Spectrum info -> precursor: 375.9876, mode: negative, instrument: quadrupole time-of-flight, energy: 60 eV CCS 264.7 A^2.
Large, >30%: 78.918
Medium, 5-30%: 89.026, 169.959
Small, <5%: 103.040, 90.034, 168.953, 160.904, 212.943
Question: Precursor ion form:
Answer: [M-H]-
Question: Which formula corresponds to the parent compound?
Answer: C13H16BrNO5S
Question: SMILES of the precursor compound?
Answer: O=C(O)c1cc(Br)cc(NS(=O)(=O)CC2CCCCO2)c1
